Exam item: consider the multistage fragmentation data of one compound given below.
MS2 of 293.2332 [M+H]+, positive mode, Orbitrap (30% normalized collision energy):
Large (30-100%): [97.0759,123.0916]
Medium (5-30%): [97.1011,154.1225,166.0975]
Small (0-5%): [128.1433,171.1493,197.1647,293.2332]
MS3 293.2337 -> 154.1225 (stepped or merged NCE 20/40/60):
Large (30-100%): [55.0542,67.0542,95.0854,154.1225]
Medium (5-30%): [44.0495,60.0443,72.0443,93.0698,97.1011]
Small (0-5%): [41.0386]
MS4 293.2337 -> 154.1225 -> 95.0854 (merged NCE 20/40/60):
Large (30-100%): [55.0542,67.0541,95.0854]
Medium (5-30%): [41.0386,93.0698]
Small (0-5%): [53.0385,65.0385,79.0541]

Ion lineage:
C16H29N4O+ -(C7H13N3)-> C9H16NO+ -(C2H5NO)-> C7H11+
{"formula": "C16H28N4O", "name": "1-(cyclohexylmethyl)-3-[1-(1,5-dimethyl-1H-pyrazol-4-yl)ethyl]-1-methylurea", "smiles": "Cc1c(C(C)NC(=O)N(C)CC2CCCCC2)cnn1C"}
